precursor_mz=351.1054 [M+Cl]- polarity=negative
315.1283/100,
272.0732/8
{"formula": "C16H20N4OS", "fragments": "315.1283 C16H19N4OS-; 272.0732 C13H12N4OS-", "groups": "methoxy, thioether, benzene ring, indole", "smiles": "COCCn1c(SC(C)C)nnc1-c1c[nH]c2ccccc12", "instrument": "Orbitrap ID-X", "collision_energy": "NCE 15%"}
